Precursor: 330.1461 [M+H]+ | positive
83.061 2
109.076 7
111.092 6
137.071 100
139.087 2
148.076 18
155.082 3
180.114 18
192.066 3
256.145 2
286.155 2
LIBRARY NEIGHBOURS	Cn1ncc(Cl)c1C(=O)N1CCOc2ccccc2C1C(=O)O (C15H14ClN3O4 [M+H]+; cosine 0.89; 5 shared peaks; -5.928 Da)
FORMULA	C17H19N3O4
FRAGMENTS	180.114 C9H14N3O+, 148.076 C9H10NO+, 137.071 C7H9N2O+, 111.092 C6H11N2+, 109.076 C6H9N2+
SMILES	CCc1cc(C(=O)N2CCOc3ccccc3C2C(=O)O)n(C)n1
INSTRUMENT	Bruker timsTOF Pro 2
COLLISION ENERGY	40 eV
